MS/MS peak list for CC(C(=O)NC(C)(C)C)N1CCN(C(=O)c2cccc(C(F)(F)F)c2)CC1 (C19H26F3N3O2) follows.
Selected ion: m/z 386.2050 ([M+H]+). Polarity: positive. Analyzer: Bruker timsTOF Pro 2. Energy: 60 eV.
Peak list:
Dominant: 173.0215,145.0265 | Intermediate: 242.0790 | Minor: 216.0636
Ion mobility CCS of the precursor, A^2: 200.3
